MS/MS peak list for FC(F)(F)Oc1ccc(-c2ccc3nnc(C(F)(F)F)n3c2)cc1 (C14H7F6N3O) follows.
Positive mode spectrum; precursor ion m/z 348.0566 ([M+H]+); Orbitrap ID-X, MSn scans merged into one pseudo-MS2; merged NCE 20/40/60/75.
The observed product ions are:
68.9946	18
102.0464	24
113.0386	14
133.0448	17
140.0495	51
152.0495	27
156.0683	8
167.0606	15
170.0602	16
180.0559	9
199.0367	68
226.0479	43
238.0479	19
251.0671	8
348.0567	100
